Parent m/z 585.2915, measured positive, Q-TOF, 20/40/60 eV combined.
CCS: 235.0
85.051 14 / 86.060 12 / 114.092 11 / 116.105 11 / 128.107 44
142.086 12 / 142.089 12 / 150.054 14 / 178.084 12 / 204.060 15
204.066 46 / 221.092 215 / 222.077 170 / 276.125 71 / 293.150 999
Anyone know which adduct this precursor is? [2M+H]+
Write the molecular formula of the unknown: C15H20N2O4
Formula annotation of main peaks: 293.150 C15H21N2O4+, 222.077 C11H12NO4+, 221.092 C11H13N2O3+
Calculate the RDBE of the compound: 7
Predicted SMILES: CC1CCOCCN1C(=O)COc1ccc(C(N)=O)cc1
